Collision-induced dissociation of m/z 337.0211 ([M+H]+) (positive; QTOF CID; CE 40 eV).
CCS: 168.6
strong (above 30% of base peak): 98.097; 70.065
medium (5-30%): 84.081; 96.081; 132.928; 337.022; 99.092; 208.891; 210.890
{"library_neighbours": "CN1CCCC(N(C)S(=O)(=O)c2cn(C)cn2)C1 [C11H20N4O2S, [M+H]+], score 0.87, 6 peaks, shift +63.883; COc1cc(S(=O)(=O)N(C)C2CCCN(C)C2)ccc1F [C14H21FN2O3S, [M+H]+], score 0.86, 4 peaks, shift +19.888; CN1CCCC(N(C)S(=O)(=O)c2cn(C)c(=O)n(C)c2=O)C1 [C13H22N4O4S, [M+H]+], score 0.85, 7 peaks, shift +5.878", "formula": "C11H17BrN2O3S", "fragments": "98.097 C6H12N+; 84.081 C5H10N+; 70.065 C4H8N+", "groups": "tertiary amine; sulfonamide; piperidine; furan; aryl bromide", "smiles": "CN1CCCC(N(C)S(=O)(=O)c2ccc(Br)o2)C1"}
